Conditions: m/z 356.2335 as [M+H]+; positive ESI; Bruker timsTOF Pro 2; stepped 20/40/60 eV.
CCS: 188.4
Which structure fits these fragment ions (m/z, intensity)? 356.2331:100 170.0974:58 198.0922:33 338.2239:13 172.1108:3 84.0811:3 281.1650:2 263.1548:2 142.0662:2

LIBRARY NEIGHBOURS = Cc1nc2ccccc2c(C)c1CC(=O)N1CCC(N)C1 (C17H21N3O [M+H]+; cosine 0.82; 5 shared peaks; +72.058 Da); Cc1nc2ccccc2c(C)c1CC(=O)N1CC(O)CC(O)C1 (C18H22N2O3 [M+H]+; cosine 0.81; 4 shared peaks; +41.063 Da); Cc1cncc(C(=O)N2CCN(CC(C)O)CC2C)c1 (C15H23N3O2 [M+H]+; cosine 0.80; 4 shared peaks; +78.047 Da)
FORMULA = C21H29N3O2
PRECURSOR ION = C21H30N3O2+
FRAGMENTS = 338.2239 C21H28N3O+; 198.0922 C13H12NO+; 170.0974 C12H12N+
NEUTRAL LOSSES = H2O (water) to 338.2239
RDBE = 9
NAME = 1-[4-(3-aminopropoxy)piperidin-1-yl]-2-(2,4-dimethylquinolin-3-yl)ethan-1-one
SMILES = Cc1nc2ccccc2c(C)c1CC(=O)N1CCC(OCCCN)CC1
